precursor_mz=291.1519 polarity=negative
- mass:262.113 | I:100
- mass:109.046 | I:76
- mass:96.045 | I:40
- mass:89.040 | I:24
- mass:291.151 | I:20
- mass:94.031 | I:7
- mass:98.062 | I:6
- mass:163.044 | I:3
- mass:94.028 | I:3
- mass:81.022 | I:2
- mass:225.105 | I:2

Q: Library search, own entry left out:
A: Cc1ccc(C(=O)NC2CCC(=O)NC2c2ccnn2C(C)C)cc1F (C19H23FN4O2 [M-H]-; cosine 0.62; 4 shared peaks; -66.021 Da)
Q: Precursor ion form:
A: [M-H]-
Q: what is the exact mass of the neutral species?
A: 292.1587
Q: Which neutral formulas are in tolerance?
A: C18H25ClO (-0.7 ppm), C16H21FN2O2 (+1.6 ppm), C11H22ClFN6 (+4.5 ppm), C15H26ClFO2 (-4.7 ppm); 15 CHNOPSFCl formulas within 10 ppm
Q: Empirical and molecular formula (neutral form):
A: C16H21FN2O2
Q: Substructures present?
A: amide; lactam; benzene ring; aryl fluoride
Q: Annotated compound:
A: (2R)-N-[(1S)-1-(3-fluoro-4-methylphenyl)propyl]-6-oxopiperidine-2-carboxamide
Q: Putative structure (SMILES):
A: C1(C(=O)NC(CC)c2ccc(C)c(F)c2)CCCC(=O)N1
Q: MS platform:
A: Bruker timsTOF Pro 2
Q: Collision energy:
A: 40 eV
Q: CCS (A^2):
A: 174.9
